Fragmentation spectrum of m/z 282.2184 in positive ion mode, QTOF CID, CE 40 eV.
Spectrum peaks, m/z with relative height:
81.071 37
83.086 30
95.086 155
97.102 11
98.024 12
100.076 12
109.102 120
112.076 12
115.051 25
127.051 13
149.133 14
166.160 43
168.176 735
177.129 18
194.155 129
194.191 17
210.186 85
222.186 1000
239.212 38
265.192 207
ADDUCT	[M+H]+
NEUTRAL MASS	281.2103
PRECURSOR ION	C15H28N3O2+
FRAGMENTS	265.192 C15H25N2O2+, 222.186 C14H24NO+, 210.186 C13H24NO+, 194.155 C12H20NO+, 168.176 C11H22N+, 166.160 C11H20N+, 109.102 C8H13+, 95.086 C7H11+
NEUTRAL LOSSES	H3N (ammonia) to 265.192
FORMULA	C15H27N3O2
RDBE	4
GROUPS	amide; urea; piperidine
SMILES	NC(=O)NCCC(=O)N1CCCC2(CCCCCC2)C1
NAME	(3-{2-azaspiro[5.6]dodecan-2-yl}-3-oxopropyl)urea
